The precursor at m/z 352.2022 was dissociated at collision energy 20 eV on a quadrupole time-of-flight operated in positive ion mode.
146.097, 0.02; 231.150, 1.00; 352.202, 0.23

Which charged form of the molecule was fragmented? [M+H]+. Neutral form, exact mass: 351.1947. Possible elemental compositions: C12H27FN7O2P (+0.4 ppm), C21H25N3O2 (+0.7 ppm), C13H26F5N3O2 (+1.2 ppm), C18H29ClF3N (+2.5 ppm), C18H26FN3O3 (-2.6 ppm); 31 CHNOPSFCl formulas within 10 ppm. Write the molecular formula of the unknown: C21H25N3O2. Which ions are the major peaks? 231.150 C14H19N2O+. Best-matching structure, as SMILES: CC(C)NC(=O)c1cccc2c1CCCN2CC(=O)Nc1ccccc1. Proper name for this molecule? 1-[(phenylcarbamoyl)methyl]-N-(propan-2-yl)-1,2,3,4-tetrahydroquinoline-5-carboxamide.
